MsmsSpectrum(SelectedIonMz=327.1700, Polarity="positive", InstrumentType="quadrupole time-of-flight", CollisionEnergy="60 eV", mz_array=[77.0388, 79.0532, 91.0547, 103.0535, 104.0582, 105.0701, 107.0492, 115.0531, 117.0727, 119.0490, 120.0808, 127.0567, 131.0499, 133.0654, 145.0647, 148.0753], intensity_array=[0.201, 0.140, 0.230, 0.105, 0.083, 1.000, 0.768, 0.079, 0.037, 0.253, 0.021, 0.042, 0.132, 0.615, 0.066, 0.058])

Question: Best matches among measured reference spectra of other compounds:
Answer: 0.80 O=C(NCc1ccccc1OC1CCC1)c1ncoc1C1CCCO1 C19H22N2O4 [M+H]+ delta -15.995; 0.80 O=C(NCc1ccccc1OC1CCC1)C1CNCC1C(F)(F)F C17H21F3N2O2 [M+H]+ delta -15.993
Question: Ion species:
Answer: [M+H]+
Question: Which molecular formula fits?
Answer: C19H22N2O3
Question: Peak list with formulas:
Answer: 133.0654 C9H9O+; 119.0490 C8H7O+; 107.0492 C7H7O+; 105.0701 C8H9+; 91.0547 C7H7+
Question: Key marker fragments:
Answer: 91.0547 = benzyl/tropylium, 77.0388 = phenyl
Question: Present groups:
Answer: amide; alcohol; secondary amine; benzene ring
Question: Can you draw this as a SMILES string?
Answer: CNC(=O)c1cccc(CNC2c3ccccc3OCC2CO)c1
Question: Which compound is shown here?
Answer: rac-3-({[(3R,4R)-3-(hydroxymethyl)-3,4-dihydro-2H-1-benzopyran-4-yl]amino}methyl)-N-methylbenzamide
